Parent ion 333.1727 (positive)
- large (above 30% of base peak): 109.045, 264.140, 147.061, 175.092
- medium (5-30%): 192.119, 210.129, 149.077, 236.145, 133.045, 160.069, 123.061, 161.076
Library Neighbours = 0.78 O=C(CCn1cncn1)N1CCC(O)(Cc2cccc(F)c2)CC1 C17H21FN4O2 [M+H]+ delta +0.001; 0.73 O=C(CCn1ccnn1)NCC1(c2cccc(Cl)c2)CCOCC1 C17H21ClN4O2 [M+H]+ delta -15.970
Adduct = [M+H]+
Candidate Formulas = C16H28O5S (-1.0 ppm), C17H21FN4O2 (+1.7 ppm), C12H24N6O3S (+7.1 ppm); 42 CHNOPSFCl formulas within 10 ppm
Formula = C17H21FN4O2
Smiles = O=C(CCn1cncn1)N1CCC(CO)(Cc2ccc(F)cc2)C1
Name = 1-{3-[(4-fluorophenyl)methyl]-3-(hydroxymethyl)pyrrolidin-1-yl}-3-(1H-1,2,4-triazol-1-yl)propan-1-one
Instrument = Bruker timsTOF Pro 2
Collision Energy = 40 eV
Ccs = 171.9
